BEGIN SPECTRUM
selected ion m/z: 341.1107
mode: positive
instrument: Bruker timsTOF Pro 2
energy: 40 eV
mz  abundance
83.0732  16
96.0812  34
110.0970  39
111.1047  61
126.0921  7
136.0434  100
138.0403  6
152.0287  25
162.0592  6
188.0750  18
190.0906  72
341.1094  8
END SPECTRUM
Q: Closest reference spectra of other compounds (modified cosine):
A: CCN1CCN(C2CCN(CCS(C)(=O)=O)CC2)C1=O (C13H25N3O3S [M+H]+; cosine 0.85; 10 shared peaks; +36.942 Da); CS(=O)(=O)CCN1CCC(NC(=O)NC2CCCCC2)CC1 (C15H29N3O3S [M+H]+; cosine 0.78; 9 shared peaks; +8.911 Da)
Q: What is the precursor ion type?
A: [M+H]+
Q: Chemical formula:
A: C14H20N4O2S2
Q: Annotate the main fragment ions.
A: 190.0906 C8H16NO2S+; 136.0434 C4H10NO2S+; 111.1047 C7H13N+; 110.0970 C7H12N+; 96.0812 C6H10N+
Q: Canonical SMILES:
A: CS(=O)(=O)CCN1CCC(Nc2ncnc3ccsc23)CC1
